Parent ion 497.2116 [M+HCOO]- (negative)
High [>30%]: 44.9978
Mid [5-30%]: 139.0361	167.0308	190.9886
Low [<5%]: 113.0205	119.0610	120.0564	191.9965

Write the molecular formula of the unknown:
C24H26F2N6O
Give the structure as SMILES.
CC(NC(=O)CCc1ccc(F)c(F)c1)c1cncc(N2CCN(c3ccccn3)CC2)n1
MS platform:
Orbitrap ID-X
Which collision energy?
NCE 60
